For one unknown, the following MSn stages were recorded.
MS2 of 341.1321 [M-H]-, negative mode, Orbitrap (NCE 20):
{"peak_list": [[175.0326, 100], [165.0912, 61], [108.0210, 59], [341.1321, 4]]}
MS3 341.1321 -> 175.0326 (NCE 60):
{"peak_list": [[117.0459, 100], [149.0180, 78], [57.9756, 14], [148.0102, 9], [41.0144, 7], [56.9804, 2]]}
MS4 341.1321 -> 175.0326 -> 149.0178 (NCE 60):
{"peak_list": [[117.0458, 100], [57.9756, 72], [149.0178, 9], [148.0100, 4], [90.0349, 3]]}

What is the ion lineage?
C19H21N2O2S- -(C10H14O2)-> C9H7N2S- -(C2H2)-> C7H5N2S-
Question: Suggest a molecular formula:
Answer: C19H22N2O2S
Question: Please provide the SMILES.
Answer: CCC(C)Oc1ccc(OCCSc2nc3ccccc3[nH]2)cc1
